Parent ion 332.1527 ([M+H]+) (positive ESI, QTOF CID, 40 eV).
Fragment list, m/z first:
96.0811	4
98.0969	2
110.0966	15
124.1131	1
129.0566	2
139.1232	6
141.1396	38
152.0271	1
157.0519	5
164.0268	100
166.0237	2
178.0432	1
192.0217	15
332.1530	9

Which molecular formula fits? C18H22ClN3O. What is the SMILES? CN1CC2CCCN(C(=O)Cc3c[nH]c4ccc(Cl)cc34)C2C1.
